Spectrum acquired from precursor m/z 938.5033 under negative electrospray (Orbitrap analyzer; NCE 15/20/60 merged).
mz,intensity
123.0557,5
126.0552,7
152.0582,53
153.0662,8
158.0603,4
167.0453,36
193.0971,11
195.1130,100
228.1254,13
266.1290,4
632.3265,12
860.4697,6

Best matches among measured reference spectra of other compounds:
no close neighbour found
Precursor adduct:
[M+HCOO]-
Suggest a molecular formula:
C50H67N7O8
Identify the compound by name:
Ombitasvir
Proposed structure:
COC(=O)NC(C(=O)N1CCCC1C(=O)Nc1ccc(C2CCC(c3ccc(NC(=O)C4CCCN4C(=O)C(NC(=O)OC)C(C)C)cc3)N2c2ccc(C(C)(C)C)cc2)cc1)C(C)C
